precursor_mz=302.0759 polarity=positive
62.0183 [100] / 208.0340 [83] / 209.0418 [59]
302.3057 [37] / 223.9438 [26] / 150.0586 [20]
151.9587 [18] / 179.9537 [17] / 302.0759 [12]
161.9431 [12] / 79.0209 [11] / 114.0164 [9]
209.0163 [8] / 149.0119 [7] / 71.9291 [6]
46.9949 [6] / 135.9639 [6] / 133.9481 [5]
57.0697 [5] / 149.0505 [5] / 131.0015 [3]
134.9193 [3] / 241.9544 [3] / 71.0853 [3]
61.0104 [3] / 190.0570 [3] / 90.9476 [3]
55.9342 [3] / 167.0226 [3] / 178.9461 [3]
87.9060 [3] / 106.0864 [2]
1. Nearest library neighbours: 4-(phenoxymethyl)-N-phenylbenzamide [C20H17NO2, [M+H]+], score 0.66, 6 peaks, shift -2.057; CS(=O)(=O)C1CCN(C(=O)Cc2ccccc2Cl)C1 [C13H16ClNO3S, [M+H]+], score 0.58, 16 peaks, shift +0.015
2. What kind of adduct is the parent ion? [M+H-H2O]+
3. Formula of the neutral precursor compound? C15H14FN3O2S
4. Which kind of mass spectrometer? Orbitrap ID-X
5. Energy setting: 30% (normalized)
